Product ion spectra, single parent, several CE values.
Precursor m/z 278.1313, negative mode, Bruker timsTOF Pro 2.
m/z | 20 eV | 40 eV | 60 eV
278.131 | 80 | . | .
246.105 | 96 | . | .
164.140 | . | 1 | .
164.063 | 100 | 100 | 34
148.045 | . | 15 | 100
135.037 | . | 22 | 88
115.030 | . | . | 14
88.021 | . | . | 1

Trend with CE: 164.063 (C8H7FN3-) dominant early, 148.045 (C8H5FN2-) dominant late.
Question: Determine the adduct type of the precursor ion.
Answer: [M-H]-
Question: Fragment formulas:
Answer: 246.105 C13H13FN3O-, 164.063 C8H7FN3-, 148.045 C8H5FN2-, 135.037 C7H4FN2-, 115.030 C7H3N2-
Question: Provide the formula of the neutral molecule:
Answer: C14H18FN3O2
Question: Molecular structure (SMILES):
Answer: COC(C)(C)CC(=O)NCc1nc2c(F)cccc2[nH]1
